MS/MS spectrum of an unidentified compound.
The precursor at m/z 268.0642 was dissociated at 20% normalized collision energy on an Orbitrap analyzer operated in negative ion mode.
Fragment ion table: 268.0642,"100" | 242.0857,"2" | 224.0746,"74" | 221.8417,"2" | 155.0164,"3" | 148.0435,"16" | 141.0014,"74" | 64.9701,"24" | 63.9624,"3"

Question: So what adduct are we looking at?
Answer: [M-H]-
Question: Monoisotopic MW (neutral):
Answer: 269.0722
Question: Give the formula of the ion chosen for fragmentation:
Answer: C12H14NO4S-
Question: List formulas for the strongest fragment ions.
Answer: 224.0746 C11H14NO2S-; 141.0014 C6H5O2S-; 64.9701 HO2S-
Question: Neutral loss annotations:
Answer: CO2 (carbon dioxide) to 224.0746
Question: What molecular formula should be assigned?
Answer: C12H15NO4S
Question: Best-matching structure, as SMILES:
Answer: c1cc(C(=O)O)ccc1S(=O)(=O)N1CCCCC1
